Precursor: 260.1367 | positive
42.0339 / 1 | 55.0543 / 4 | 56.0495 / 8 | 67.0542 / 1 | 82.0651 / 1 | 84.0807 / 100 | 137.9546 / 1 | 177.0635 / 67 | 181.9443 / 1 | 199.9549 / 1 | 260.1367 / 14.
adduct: [M+H]+
formula: C12H16F3N3
fragments: 177.0635 C7H8F3N2+; 84.0807 C5H10N+; 56.0495 C3H6N+
diagnostic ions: 84.0807 = tetrahydropyridinium (piperidine type)
groups: secondary amine; pyridine; piperidine; trifluoromethyl
smiles: CN(c1ccnc(C(F)(F)F)c1)C1CCNCC1
instrument: Orbitrap ID-X
collision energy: NCE 20%
